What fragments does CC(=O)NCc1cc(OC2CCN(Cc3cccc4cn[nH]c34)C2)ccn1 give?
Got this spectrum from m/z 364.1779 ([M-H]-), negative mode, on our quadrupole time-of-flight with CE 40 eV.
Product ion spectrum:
>30%	123.0562, 165.0668
5-30%	94.0305
CCS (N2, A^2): 184.9
